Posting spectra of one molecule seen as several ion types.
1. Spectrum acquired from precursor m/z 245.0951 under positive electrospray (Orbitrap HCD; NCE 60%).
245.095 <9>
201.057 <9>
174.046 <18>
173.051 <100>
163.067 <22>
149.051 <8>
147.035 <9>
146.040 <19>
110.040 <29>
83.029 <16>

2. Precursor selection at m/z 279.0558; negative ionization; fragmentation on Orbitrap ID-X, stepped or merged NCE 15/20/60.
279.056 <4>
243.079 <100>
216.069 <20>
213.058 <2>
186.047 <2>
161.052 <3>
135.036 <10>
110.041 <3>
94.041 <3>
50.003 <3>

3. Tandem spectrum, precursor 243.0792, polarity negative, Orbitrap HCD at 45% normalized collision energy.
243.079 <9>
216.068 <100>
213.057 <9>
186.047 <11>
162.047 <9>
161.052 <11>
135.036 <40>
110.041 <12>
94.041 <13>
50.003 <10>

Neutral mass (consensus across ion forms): 244.0878 from 245.0951 as [M+H]+; 244.0864 from 279.0558 as [M+Cl]-; 244.0865 from 243.0792 as [M-H]-
- Formula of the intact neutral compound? C11H9FN6
- Main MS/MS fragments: from the [M-H]- precursor, 213.057 C11H6FN4-, 110.041 C6H5FN-
- Structural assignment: n1[nH]c(Nc2ccc(F)cc2)c2c(N)ncnc12
